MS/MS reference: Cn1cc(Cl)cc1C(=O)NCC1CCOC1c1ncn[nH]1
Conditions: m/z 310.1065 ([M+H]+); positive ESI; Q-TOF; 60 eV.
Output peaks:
- dominant: 78.0340,86.9997,114.0106,142.0057
- intermediate: 122.0715
